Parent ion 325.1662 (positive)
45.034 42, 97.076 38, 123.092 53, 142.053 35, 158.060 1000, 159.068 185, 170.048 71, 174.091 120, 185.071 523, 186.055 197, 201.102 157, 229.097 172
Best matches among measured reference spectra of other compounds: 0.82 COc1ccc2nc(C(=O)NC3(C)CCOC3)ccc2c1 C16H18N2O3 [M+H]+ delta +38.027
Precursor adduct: [M+H]+
What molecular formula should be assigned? C18H20N4O2
Functional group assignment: amide, methoxy, benzene ring, pyridine, pyrazole
Which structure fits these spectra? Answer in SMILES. COc1ccc2nccc(C(=O)NCCn3nc(C)cc3C)c2c1
Instrument: Orbitrap ID-X
Collision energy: NCE 60%
